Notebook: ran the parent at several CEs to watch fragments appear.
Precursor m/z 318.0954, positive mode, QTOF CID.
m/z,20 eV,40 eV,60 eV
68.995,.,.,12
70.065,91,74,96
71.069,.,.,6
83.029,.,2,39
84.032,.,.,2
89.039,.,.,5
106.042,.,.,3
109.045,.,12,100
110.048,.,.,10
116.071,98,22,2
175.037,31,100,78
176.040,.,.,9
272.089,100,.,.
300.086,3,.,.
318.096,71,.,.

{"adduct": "[M+H]+", "formula": "C14H14F3NO4", "smiles": "O=C(O)C1CCCN1C(=O)Cc1cccc(OC(F)(F)F)c1"}
